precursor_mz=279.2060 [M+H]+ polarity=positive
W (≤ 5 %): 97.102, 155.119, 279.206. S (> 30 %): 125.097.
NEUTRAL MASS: 278.1994
CANDIDATE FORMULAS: C16H26N2O2 (-2.5 ppm), C9H23FN8O (+3.0 ppm), C9H26N8S (-5.0 ppm), C12H22N8 (+7.1 ppm); 9 CHNOPSFCl formulas within 10 ppm
FORMULA: C16H26N2O2
GROUPS: amide; lactam
SMILES: O=C1CCC(NC(=O)C2C(C)(C)C2(C)C)C2(CCC2)N1
NAME: 2,2,3,3-tetramethyl-N-{6-oxo-5-azaspiro[3.5]nonan-9-yl}cyclopropane-1-carboxamide
INSTRUMENT: Bruker timsTOF Pro 2
COLLISION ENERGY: 20 eV
CCS: 171.5
